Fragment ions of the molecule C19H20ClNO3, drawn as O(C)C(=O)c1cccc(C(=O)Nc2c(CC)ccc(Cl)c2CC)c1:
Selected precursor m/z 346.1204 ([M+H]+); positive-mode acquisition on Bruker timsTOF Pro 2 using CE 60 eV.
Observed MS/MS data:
74.015: 3.6 [C6H2+]
75.023: 24.8 [C6H3+]
77.039: 22.1 [C6H5+]
79.055: 3.4 [C6H7+]
92.026: 7.1
103.018: 42.9 [C7H3O+]
105.034: 2.7 [C7H5O+]
107.050: 6.9 [C7H7O+]
119.013: 35.6 [C7H3O2+]
120.021: 49.6
135.045: 100.0 [C8H7O2+]
163.041: 30.8 [C9H7O3+]
Collision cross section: 184.2
